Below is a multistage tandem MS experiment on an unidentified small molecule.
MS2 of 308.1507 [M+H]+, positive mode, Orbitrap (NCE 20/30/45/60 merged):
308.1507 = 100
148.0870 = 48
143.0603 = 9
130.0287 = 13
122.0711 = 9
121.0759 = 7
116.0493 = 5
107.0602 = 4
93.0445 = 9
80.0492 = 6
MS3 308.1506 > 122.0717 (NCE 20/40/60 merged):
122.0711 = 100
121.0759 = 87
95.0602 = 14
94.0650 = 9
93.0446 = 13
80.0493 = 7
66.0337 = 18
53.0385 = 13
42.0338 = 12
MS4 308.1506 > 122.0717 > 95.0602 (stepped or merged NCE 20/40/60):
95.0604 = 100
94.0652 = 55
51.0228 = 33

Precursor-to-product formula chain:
C17H18N5O+ -(C11H10N2O)-> C6H8N3+ -(CHN)-> C5H7N2+
Q: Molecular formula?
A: C17H17N5O
Q: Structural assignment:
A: Cc1ccc(N2CC(N(C)C(=O)c3ccc(C#N)cc3)C2)nn1
